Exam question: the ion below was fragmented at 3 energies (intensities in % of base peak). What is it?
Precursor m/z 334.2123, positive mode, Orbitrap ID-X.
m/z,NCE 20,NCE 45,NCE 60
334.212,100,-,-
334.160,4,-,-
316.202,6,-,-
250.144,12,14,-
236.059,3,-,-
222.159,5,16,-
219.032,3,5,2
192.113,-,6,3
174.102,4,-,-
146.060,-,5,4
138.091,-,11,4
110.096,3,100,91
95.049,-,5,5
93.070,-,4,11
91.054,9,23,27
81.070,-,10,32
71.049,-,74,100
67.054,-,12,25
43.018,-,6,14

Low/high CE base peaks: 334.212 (C18H28N3O3+) / 71.049 (C4H7O+).
Adduct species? [M+H]+. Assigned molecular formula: C18H27N3O3. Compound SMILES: n1c(C(C)C)noc1C12CCCC1CN(CC1(CC(=O)O)CC1)C2.
